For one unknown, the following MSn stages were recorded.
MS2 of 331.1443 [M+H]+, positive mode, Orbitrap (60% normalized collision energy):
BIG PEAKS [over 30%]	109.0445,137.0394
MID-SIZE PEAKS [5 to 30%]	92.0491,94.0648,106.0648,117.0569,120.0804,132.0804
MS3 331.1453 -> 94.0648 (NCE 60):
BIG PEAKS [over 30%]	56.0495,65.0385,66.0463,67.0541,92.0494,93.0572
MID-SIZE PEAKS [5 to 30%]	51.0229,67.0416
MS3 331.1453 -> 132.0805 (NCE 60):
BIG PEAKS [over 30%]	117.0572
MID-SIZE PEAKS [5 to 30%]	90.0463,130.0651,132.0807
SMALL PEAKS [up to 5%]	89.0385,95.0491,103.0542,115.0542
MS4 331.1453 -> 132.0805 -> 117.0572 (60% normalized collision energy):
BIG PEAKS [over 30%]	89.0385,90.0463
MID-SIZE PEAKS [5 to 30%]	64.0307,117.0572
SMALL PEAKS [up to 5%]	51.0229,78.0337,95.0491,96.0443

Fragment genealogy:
C18H20FN2O3+ -(C12H12FNO3)-> C6H8N+
C18H20FN2O3+ -(C9H10FNO3)-> C9H10N+ -(CH3)-> C8H7N+
{"formula": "C18H19FN2O3", "smiles": "c1ccc(CC(CO)CNC(=O)C2Cc3cc(F)ccc3O2)cn1"}
